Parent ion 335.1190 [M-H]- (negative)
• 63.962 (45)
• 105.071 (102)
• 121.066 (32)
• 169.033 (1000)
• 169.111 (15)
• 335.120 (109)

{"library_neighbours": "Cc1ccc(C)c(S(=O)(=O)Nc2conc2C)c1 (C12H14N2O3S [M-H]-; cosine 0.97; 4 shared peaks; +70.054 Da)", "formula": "C15H20N4O3S", "smiles": "c1c(CC)cccc1S(=O)(=O)Nc1c(C(C)C)n[nH]c1C(N)=O", "instrument": "Bruker timsTOF Pro 2", "collision_energy": "stepped 20/40/60 eV", "ccs": "174.7"}
